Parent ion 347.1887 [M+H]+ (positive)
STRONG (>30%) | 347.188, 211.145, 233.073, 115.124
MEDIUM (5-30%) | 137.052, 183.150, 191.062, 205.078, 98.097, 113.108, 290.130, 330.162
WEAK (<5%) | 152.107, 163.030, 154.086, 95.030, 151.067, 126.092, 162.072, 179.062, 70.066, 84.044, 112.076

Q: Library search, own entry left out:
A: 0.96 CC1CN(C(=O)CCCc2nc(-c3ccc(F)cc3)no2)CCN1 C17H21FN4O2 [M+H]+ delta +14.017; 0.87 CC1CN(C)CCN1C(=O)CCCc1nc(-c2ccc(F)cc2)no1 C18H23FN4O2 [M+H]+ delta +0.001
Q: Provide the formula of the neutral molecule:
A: C18H23FN4O2
Q: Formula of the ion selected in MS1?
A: C18H24FN4O2+
Q: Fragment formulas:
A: 233.073 C12H10FN2O2+, 205.078 C11H10FN2O+, 191.062 C10H8FN2O+, 183.150 C10H19N2O+, 137.052 C7H6FN2+, 115.124 C6H15N2+, 113.108 C6H13N2+, 98.097 C6H12N+
Q: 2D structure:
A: C1C(C)NC(C)CN1C(=O)CCCc1nc(-c2ccc(F)cc2)no1
Q: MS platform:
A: Bruker timsTOF Pro 2
Q: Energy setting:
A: stepped 20/40/60 eV
Q: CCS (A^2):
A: 175.3
